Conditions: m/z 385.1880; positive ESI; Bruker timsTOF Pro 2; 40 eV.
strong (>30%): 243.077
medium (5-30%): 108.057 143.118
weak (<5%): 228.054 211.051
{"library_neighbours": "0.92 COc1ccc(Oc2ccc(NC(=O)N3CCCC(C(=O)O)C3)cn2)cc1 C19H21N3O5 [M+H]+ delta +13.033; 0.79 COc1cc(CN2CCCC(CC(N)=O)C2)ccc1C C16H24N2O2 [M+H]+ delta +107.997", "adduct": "[M+H]+", "neutral_mass": "384.1798", "formula": "C20H24N4O4", "smiles": "O(C)c1ccc(Oc2ccc(NC(=O)N3CCN4CCOCC4C3)cn2)cc1"}
